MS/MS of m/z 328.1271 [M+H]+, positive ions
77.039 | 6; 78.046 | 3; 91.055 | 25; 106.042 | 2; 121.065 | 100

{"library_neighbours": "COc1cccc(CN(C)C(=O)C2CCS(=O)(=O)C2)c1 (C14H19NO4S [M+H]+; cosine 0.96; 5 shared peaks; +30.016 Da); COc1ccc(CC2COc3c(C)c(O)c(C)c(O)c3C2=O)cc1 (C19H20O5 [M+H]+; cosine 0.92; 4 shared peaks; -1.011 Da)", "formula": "C15H16F3N3O2", "precursor_ion": "C15H17F3N3O2+", "fragments": "121.065 C8H9O+; 91.055 C7H7+; 77.039 C6H5+", "smiles": "COc1cccc(CN(C)C(=O)c2[nH]nc(C(F)(F)F)c2C)c1", "instrument": "Bruker timsTOF Pro 2", "collision_energy": "40 eV", "ccs": "171.4"}
